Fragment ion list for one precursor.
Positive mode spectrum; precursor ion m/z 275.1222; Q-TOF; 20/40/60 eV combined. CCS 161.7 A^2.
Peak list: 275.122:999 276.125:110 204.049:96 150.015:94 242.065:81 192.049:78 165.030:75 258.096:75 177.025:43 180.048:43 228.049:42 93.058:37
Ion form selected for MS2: [M+H]+. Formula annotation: C15H18N2OS. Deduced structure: COc1ccccc1-c1csc(C2CCNCC2)n1. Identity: 4-[4-(2-methoxyphenyl)-1,3-thiazol-2-yl]piperidine.
